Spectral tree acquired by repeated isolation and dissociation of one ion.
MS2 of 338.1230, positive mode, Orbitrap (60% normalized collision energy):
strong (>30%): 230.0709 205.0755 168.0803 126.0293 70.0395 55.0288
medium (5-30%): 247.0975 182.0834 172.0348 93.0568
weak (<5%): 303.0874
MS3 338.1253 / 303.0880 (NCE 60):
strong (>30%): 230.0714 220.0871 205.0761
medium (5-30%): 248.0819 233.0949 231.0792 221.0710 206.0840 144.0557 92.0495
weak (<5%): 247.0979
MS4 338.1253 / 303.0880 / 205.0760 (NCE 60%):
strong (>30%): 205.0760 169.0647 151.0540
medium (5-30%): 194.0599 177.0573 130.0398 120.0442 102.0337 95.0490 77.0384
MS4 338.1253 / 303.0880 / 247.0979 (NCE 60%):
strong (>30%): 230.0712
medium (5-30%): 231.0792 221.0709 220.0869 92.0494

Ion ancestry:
C17H16N5O3+, minus H5NO gives C17H11N4O2+, minus C2O2 gives C15H11N4+
- What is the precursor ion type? [M+H]+
- Which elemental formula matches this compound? C17H15N5O3
- Write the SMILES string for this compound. Nc1c(C(=O)Nc2ccccc2Nc2ccccc2)[nH]c(=O)[nH]c1=O
